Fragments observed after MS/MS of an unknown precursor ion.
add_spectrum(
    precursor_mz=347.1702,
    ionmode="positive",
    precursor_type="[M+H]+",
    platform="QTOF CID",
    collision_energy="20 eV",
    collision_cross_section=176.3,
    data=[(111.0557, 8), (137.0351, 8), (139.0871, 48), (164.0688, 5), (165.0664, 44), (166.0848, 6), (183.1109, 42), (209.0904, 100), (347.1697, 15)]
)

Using [M+H]+, the arithmetic 347.1702 - 1.0073 gives 346.1629 Da for M.
The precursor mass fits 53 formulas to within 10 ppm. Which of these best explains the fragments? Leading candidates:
C11H23N8O3P -0.4 ppm, 100%
C12H23ClN8O2 -0.9 ppm, 100%
C17H22N4O4 -3.4 ppm, 100%
C15H21F3N4O2 +3.6 ppm, 100%
C13H18N10O2 +4.3 ppm, 100%
C15H21F3N4O2 or C17H22N4O4? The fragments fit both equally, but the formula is C15H21F3N4O2 (+3.6 ppm, RDBE 6).
Peak-by-peak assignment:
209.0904 C8H12F3N2O+, loss of C7H10N2O
183.1109 C7H14F3N2+, loss of C8H8N2O2
166.0848 C7H11F3N+, loss of C8H11N3O2
165.0664 C8H9N2O2+, loss of C7H13F3N2
164.0688 C7H9F3N+, loss of C8H13N3O2
139.0871 C7H11N2O+, loss of C8H11F3N2O
137.0351 C6H5N2O2+, loss of C9H17F3N2
111.0557 C5H7N2O+, loss of C10H15F3N2O
Substructure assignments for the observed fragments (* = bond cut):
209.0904 *C(=O)NCC1CCN(CC(F)(F)F)C1
183.1109 *NCC1CCN(CC(F)(F)F)C1
166.0848 *CC1CCN(CC(F)(F)F)C1
165.0664 *C(=O)Nc1cccnc1OCC
The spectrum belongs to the C15H21F3N4O2 compound CCOc1ncccc1NC(=O)NCC1CCN(CC(F)(F)F)C1.
